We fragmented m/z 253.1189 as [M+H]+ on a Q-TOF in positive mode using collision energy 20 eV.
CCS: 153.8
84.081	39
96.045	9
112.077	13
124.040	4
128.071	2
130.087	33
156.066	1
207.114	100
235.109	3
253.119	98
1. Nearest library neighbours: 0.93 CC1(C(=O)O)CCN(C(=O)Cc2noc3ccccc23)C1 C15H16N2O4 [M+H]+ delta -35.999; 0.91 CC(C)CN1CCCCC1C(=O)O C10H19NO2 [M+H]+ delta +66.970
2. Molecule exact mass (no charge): 252.1110
3. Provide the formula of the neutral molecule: C12H16N2O4
4. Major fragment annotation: 207.114 C11H15N2O2+, 130.087 C6H12NO2+, 124.040 C6H6NO2+, 112.077 C6H10NO+, 96.045 C5H6NO+, 84.081 C5H10N+
5. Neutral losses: CH2O2 (formic acid (or H2O + CO)) to 207.114
6. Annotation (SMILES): Cc1cc(CC(=O)N2CCC(C)(C(=O)O)C2)no1
7. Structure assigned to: 3-methyl-1-[2-(5-methyl-1,2-oxazol-3-yl)acetyl]pyrrolidine-3-carboxylic acid
